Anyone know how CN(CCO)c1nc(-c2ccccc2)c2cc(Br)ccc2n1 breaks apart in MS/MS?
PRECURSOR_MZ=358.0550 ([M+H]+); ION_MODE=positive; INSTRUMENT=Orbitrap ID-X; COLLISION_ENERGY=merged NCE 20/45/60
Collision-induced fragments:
56.0494=0.042 58.0649=0.037 95.0491=0.078 208.9710=0.030 220.0872=0.097 220.9710=0.123 282.9868=0.055 285.0023=0.048 298.0010=0.030 299.0172=0.186 300.9971=0.038 312.0133=0.044 314.0287=0.122 324.0132=0.076 340.0441=0.440 358.0548=1.000
